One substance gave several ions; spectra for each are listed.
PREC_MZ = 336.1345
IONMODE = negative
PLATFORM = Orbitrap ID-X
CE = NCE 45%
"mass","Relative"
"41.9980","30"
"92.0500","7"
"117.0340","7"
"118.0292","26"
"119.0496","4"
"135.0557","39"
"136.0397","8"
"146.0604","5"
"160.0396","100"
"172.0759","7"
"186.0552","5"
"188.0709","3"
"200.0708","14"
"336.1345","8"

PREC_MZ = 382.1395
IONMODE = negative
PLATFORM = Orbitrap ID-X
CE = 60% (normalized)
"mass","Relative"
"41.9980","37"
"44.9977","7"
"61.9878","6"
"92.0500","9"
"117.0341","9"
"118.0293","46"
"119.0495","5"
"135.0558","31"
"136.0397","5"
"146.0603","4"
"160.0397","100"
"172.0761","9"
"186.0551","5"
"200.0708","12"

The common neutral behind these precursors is 337.1418 from 336.1345 as [M-H]-; 337.1413 from 382.1395 as [M+HCOO]-.
Question: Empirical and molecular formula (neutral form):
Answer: C19H19N3O3
Question: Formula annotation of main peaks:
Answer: from the [M+HCOO]- precursor, 200.0708 C12H10NO2-, 160.0397 C9H6NO2-, 135.0558 C7H7N2O-, 118.0293 C7H4NO-, 41.9980 CNO-
Question: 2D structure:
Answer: Cc1ccc(C(=O)NCCCNc2cc(=O)oc3ccccc23)cn1
